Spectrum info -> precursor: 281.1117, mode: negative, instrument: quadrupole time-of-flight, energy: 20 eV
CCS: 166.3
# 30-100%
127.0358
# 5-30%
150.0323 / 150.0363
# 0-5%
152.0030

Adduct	[M-H]-
Formula	C14H16F2N2O2
Name	2-(2,3-difluorophenyl)-N-(1-methyl-2-oxopiperidin-4-yl)acetamide
Smiles	CN1CCC(NC(=O)Cc2cccc(F)c2F)CC1=O
